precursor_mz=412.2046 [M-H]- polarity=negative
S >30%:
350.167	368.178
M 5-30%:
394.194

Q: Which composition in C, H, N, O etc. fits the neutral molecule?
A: C21H28BN3O5
Q: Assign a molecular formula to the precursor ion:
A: C21H27BN3O5-
Q: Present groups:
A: amide; alcohol; benzene ring; pyridine
Q: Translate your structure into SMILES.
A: CC(C)CC(NC(=O)C(NC(=O)c1cccc(-c2ccccc2)n1)C(C)O)B(O)O
Q: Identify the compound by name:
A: Delanzomib
Q: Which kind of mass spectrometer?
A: Orbitrap ID-X
Q: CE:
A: 20% (normalized)
